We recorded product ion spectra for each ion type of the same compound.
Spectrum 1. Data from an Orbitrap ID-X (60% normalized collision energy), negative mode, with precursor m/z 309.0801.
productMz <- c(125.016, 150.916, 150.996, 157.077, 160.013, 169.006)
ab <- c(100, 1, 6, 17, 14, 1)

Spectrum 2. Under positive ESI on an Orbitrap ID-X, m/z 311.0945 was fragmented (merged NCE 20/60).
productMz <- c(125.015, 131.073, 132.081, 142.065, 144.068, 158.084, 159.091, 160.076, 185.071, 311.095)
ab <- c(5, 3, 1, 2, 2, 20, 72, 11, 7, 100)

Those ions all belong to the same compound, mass 310.0874 from 309.0801 as [M-H]-; 310.0872 from 311.0945 as [M+H]+.
Determine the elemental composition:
C18H15ClN2O
Which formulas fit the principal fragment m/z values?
from the [M-H]- precursor, 157.077 C10H9N2-; 150.996 C8H4ClO-; 125.016 C7H6Cl-
Predicted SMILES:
Cc1ccc2c(NC(=O)Cc3ccc(Cl)cc3)cccc2n1
Can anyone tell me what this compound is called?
2-(4-chlorophenyl)-N-(2-methylquinolin-5-yl)acetamide
